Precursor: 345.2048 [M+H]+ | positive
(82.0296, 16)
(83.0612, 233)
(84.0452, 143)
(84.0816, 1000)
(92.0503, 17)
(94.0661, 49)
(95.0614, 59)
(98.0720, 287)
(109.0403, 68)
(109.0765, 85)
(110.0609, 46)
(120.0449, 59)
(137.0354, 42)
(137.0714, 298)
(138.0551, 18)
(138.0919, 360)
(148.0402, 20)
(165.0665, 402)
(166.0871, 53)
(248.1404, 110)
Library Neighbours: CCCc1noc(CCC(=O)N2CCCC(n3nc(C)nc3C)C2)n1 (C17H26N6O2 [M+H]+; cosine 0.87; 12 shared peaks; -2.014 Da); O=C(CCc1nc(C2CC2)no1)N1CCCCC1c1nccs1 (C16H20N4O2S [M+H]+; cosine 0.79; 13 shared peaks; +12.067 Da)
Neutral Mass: 344.1961
Formula: C17H24N6O2
Fragments: 165.0665 C8H9N2O2+; 138.0919 C8H12NO+; 137.0714 C7H9N2O+; 98.0720 C4H8N3+; 84.0816 C5H10N+
Diagnostic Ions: 84.0816 = tetrahydropyridinium (piperidine type)
Rdbe: 9
Smiles: Cc1nc(C)n(C2CCCN(C(=O)CCc3nc(C4CC4)no3)C2)n1
Instrument: Bruker timsTOF Pro 2
Collision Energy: 40 eV
Ccs: 176.0
